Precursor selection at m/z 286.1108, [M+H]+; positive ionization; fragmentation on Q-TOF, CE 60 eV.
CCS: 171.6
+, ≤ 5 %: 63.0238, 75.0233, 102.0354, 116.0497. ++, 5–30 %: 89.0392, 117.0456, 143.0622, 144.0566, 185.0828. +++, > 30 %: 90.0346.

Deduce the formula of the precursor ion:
C14H13FN5O+
m/z 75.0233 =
C6H3+
What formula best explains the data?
C14H12FN5O
Ring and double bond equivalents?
11
Functional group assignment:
benzene ring; pyrimidine; aryl fluoride
2D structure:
Cc1nc(C)c(F)c(Oc2ccc(-n3cncn3)cc2)n1
